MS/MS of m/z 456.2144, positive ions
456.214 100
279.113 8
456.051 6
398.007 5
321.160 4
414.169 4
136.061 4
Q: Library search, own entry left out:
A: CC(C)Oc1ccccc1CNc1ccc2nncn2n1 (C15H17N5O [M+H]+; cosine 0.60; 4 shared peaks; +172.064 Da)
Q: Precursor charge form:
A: [M+H]+
Q: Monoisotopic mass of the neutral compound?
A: 455.2070
Q: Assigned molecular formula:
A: C25H25N7O2
Q: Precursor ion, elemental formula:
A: C25H26N7O2+
Q: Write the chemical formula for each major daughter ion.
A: 414.169 C22H20N7O2+, 321.160 C20H21N2O2+, 279.113 C17H15N2O2+, 136.061 C5H6N5+
Q: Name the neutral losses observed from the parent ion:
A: C3H6 (propene) to 414.169
Q: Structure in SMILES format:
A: CC(Nc1ncnc(N)c1C#N)c1cc2cccc(-c3ccc(=O)n(C)c3)c2c(=O)n1C(C)C
Q: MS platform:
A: Orbitrap ID-X
Q: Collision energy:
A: 20% (normalized)
